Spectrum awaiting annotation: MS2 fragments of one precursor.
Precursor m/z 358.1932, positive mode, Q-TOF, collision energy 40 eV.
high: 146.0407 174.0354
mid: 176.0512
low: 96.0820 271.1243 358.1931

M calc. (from [M+H]+): 358.1932 - 1.0073 = 357.1859 Da
48 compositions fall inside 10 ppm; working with C20H24FN3O2 (+1.9 ppm; RDBE 10).
So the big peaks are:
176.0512 C10H7FNO+, loss of C10H18N2O
174.0354 C10H5FNO+, loss of C10H20N2O
146.0407 C9H5FN+, loss of C11H20N2O2
Which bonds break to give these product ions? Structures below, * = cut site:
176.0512 *C(=O)c1cnc2ccc(F)cc2c1
174.0354 *C(=O)c1cnc2ccc(F)cc2c1
146.0407 *c1cnc2ccc(F)cc2c1
The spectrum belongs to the C20H24FN3O2 compound O=C(c1cnc2ccc(F)cc2c1)N1CCC(CN2CCOCC2)CC1.
